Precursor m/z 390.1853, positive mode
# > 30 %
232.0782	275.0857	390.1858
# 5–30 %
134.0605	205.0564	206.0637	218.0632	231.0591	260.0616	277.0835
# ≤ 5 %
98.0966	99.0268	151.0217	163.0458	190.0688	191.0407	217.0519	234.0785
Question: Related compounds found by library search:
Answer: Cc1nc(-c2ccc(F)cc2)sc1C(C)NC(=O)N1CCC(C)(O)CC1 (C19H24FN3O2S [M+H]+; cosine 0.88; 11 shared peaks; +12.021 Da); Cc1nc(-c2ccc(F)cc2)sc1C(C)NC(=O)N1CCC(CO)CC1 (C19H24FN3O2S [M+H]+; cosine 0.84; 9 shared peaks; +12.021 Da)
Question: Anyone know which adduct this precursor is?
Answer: [M+H]+
Question: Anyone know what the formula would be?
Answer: C20H27N3O3S
Question: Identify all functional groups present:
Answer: alcohol; methoxy; urea; benzene ring; piperidine; thiazole
Question: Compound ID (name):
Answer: 4-hydroxy-N-{1-[2-(4-methoxyphenyl)-4-methyl-1,3-thiazol-5-yl]ethyl}-4-methylpiperidine-1-carboxamide
Question: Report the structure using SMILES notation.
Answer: COc1ccc(-c2nc(C)c(C(C)NC(=O)N3CCC(C)(O)CC3)s2)cc1
Question: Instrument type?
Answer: Bruker timsTOF Pro 2
Question: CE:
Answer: stepped 20/40/60 eV
Question: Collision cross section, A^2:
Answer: 203.6
